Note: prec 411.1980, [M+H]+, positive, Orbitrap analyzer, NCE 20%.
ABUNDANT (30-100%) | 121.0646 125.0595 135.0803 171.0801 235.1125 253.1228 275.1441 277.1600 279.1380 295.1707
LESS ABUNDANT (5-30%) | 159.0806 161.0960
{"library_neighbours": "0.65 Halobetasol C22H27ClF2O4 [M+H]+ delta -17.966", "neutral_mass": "410.1905", "formula": "C22H28F2O5", "precursor_ion": "C22H29F2O5+", "groups": "ketone; alcohol; steroid-type tetracycle", "smiles": "C1(=O)C=CC2(C)C(=C1)C(F)CC1C3CC(C)C(O)(C(=O)CO)C3(C)CC(O)C12F"}
